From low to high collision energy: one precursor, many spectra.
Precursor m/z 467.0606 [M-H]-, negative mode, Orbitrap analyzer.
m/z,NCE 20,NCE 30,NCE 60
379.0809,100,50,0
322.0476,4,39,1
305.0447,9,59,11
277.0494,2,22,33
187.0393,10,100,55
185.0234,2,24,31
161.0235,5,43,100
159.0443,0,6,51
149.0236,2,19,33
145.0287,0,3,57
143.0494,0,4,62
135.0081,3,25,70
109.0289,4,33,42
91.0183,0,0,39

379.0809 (C21H15O7-) is most intense at low collision energy but is overtaken by 161.0235 (C9H5O3-) at high collision energy.
FRAGMENTS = 379.0809 C21H15O7-; 187.0393 C11H7O3-; 185.0234 C11H5O3-; 161.0235 C9H5O3-; 159.0443 C10H7O2-; 145.0287 C9H5O2-
FORMULA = C23H16O11
SMILES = C(O)(COc1cccc2oc(C(=O)O)cc(=O)c12)COc1cccc2oc(C(=O)O)cc(=O)c12
NAME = cromolyn
